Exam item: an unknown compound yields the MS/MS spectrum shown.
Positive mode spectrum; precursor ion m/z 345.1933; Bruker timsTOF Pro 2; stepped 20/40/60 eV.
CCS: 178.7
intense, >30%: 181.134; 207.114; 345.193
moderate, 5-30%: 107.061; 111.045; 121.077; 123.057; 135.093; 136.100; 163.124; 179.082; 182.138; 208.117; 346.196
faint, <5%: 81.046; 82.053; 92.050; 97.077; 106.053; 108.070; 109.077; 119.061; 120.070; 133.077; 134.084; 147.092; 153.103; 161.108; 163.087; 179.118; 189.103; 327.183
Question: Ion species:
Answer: [M+H]+
Question: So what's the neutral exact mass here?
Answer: 344.1848
Question: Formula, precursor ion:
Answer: C18H25N4O3+
Question: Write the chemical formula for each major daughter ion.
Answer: 207.114 C11H15N2O2+, 181.134 C10H17N2O+, 163.124 C10H15N2+, 135.093 C8H11N2+, 121.077 C7H9N2+
Question: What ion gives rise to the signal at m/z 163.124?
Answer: C10H15N2+
Question: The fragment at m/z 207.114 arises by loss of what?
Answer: C7H10N2O
Question: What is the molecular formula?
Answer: C18H24N4O3
Question: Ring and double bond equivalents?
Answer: 9
Question: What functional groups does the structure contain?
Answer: amide, methoxy, pyridine, imidazole
Question: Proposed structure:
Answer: CCn1ccnc1C1OCCCC1C(=O)NCc1ccncc1OC
